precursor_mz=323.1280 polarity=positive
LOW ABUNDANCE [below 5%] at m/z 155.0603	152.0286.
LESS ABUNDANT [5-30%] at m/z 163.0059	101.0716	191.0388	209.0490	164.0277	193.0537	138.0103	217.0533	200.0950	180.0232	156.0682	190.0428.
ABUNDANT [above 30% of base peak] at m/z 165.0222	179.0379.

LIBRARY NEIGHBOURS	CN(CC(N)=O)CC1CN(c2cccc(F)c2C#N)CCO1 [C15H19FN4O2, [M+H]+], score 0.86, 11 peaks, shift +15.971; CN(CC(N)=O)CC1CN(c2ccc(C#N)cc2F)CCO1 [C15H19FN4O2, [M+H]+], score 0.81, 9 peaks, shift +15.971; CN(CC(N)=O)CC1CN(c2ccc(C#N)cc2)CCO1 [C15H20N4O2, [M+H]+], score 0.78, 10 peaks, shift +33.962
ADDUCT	[M+H]+
NEUTRAL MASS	322.1197
FORMULA	C15H19ClN4O2
SMILES	CN(CC(N)=O)CC1CN(c2c(Cl)cccc2C#N)CCO1
INSTRUMENT	Bruker timsTOF Pro 2
COLLISION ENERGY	40 eV
CCS	169.4
